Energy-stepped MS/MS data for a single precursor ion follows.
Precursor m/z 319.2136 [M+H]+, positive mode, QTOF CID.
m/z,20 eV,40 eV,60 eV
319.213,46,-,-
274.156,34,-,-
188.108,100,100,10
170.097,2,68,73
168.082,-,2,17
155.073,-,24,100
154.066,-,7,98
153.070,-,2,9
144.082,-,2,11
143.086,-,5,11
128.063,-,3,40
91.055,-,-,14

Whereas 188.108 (C12H14NO+) is the most intense fragment under gentle conditions, 155.073 (C11H9N+) prevails under harsh ones.
{"fragments": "274.156 C15H20N3O2+, 188.108 C12H14NO+, 170.097 C12H12N+, 168.082 C12H10N+, 155.073 C11H9N+, 154.066 C11H8N+, 144.082 C10H10N+, 143.086 C11H11+", "formula": "C17H26N4O2", "smiles": "Cc1ccc(N2CCCC2)c(C(=O)NCCNC(=O)N(C)C)c1", "name": "N-{2-[(dimethylcarbamoyl)amino]ethyl}-5-methyl-2-(pyrrolidin-1-yl)benzamide"}
